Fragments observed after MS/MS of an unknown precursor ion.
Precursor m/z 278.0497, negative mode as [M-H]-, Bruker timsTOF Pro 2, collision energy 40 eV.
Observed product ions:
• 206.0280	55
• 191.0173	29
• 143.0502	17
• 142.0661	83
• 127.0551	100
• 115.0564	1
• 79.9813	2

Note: [M-H]- assumed; M = 278.0497 + 1.0073 = 279.0570 Da.
34 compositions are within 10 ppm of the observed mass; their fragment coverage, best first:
C12H11FN3O2P -1.1 ppm, 100%
C13H13NO4S +1.6 ppm, 100%
C8H14ClN5O2S +4.7 ppm, 100%
C7H14N5O3PS +5.3 ppm, 100%
C8H13F4NO3S +6.3 ppm, 100%
Result: C13H13NO4S (+1.6 ppm, RDBE 8). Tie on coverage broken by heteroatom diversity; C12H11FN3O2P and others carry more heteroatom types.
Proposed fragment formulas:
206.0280 C10H8NO2S-, loss of C3H4O2
191.0173 C10H7O2S-, loss of C3H5NO2
127.0551 C10H7-, loss of C3H5NO4S
Substructure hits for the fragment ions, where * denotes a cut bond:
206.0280 *NS(=O)(=O)c1ccc2ccccc2c1
191.0173 *S(=O)(=O)c1ccc2ccccc2c1
127.0551 *c1ccc2ccccc2c1
Spectrum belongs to (2R)-2-(naphthalene-2-sulfonamido)propanoic acid (C13H13NO4S); structure given as CC(NS(=O)(=O)c1ccc2ccccc2c1)C(=O)O.
Similar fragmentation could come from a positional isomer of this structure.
